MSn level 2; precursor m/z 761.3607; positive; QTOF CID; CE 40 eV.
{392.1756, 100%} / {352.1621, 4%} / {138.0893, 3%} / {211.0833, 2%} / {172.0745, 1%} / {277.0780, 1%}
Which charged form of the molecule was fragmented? [2M+Na]+
What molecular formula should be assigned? C18H25F2N3O3
SMILES: CC1CCN(C(=O)NC2CCN(c3ccccc3OC(F)F)C2)C1CO
Identified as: N-{1-[2-(difluoromethoxy)phenyl]pyrrolidin-3-yl}-2-(hydroxymethyl)-3-methylpyrrolidine-1-carboxamide
